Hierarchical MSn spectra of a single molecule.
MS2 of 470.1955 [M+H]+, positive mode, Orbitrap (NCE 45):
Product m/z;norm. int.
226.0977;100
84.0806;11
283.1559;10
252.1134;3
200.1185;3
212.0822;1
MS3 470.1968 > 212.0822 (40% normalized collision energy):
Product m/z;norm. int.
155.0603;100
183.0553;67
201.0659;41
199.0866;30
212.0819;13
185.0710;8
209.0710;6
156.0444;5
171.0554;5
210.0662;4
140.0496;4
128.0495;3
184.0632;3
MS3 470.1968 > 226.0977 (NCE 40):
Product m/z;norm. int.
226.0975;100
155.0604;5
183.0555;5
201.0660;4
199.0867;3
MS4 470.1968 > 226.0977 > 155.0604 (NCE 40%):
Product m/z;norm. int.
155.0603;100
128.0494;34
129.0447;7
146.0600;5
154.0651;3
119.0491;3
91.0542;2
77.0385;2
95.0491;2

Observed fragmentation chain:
C24H29ClN5O3+ -(C12H19ClN2O2)-> C12H10N3O+
C24H29ClN5O3+ -(C11H17ClN2O2)-> C13H12N3O+ -(C3H5NO)-> C10H7N2+
FORMULA	C24H28ClN5O3
CLASS	Diazinanes / Piperazines
SMILES	COc1cc(OC)c(NC(=O)Nc2ccc3nc(N4CCN(C)CC4)cc(C)c3c2)cc1Cl
NAME	1-(5-chloro-2,4-dimethoxyphenyl)-3-[4-methyl-2-(4-methylpiperazin-1-yl)quinolin-6-yl]urea
